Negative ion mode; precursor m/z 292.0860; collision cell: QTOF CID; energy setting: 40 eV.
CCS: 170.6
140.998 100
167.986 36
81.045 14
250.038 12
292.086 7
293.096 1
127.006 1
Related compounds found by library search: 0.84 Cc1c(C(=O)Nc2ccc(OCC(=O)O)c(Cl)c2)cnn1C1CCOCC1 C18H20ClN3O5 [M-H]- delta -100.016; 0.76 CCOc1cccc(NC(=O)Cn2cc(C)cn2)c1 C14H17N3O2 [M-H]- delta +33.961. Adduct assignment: [M-H]-. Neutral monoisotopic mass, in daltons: 293.0931. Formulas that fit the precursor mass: C6H18Cl2FN7O (-0.4 ppm), C14H16ClN3O2 (+0.6 ppm), C11H17ClFN3O3 (-3.3 ppm), C7H13ClFN9O (+5.8 ppm), C11H16FNO7 (+7.5 ppm); 37 CHNOPSFCl formulas within 10 ppm. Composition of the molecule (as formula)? C14H16ClN3O2. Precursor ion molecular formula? C14H15ClN3O2-. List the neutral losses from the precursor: C3H6 (propene) to 250.038. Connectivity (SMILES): Cc1c(C(=O)Nc2ccc(O)c(Cl)c2)cnn1C(C)C. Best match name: N-(3-chloro-4-hydroxyphenyl)-5-methyl-1-(propan-2-yl)-1H-pyrazole-4-carboxamide.
